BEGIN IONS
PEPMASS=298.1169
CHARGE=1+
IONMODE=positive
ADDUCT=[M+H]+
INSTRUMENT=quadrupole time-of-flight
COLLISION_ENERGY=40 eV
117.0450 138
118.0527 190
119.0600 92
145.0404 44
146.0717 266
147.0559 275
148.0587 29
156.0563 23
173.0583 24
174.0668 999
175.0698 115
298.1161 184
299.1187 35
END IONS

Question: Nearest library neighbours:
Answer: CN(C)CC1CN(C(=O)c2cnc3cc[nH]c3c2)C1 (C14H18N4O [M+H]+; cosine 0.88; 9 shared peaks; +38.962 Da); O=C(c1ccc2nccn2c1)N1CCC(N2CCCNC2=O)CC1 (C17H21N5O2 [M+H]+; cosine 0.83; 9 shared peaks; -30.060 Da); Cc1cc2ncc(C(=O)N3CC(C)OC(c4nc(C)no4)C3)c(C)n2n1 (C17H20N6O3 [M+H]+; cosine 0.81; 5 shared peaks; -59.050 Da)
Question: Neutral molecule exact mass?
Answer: 297.1089
Question: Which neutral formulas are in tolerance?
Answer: C11H24ClN3S2 (-1.3 ppm), C14H14F3N3O (+2.4 ppm), C7H11F4N9 (+7.6 ppm), C9H21ClN5O2P (-8.5 ppm), C10H21Cl2N5O (-9.1 ppm); 33 CHNOPSFCl formulas within 10 ppm
Question: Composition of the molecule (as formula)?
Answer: C14H14F3N3O
Question: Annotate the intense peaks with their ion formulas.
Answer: 174.0668 C9H8N3O+, 147.0559 C8H7N2O+, 146.0717 C8H8N3+, 118.0527 C7H6N2+, 117.0450 C7H5N2+
Question: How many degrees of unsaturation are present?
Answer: 8
Question: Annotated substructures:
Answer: amide; pyridine; imidazole; trifluoromethyl
Question: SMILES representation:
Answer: CC1(CC(F)(F)F)CN(C(=O)c2ccc3nccn3c2)C1
